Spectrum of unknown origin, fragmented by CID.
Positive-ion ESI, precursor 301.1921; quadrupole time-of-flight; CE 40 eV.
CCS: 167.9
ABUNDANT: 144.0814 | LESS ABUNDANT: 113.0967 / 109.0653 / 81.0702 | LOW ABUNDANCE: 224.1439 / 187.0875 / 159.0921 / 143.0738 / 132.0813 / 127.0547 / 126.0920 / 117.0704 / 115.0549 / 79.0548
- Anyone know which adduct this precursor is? [M+H]+
- State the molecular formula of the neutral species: C18H24N2O2
- Structure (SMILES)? c1[nH]c2ccccc2c1CCNC(=O)C1(OC)CCCCC1
